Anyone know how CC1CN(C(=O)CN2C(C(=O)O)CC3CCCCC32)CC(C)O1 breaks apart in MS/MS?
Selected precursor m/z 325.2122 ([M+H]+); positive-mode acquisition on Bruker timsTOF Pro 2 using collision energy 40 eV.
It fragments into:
mz: [81.0701, 88.0395, 109.1015, 136.1125, 154.1232, 182.1181, 199.1445, 279.2072]
intensity: [5, 11, 14, 31, 13, 100, 9, 18]
label: ["C6H9+", "C3H6NO2+", "C8H13+", "C9H14N+", "C9H16NO+", "C10H16NO2+", "C10H19N2O2+", "C16H27N2O2+"]
